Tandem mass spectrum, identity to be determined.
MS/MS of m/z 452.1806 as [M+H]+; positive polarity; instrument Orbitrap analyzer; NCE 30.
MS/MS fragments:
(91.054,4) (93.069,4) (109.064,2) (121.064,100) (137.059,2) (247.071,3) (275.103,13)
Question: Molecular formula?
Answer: C24H25N3O6
Question: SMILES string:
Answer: n1c(C(=O)OCC)c(OCC(=O)NCc2ccccc2OC)cc(=O)n1-c1ccc(C)cc1
